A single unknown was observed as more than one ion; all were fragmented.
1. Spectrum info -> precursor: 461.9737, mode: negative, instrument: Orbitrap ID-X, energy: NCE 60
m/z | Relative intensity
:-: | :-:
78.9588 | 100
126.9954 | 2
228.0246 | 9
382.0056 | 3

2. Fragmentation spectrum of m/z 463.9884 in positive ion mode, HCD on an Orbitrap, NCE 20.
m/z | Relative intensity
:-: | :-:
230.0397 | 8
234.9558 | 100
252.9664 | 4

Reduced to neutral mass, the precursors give 462.9810 from 461.9737 as [M-H]-, 462.9811 from 463.9884 as [M+H]+.
FORMULA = C15H9ClF6NO5P
FRAGMENTS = from the [M+H]+ precursor, 234.9558 C7H5ClO5P+, 230.0397 C8H6F6N+
SMILES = O=C(Nc1cc(C(F)(F)F)cc(C(F)(F)F)c1)c1cc(Cl)ccc1OP(=O)(O)O
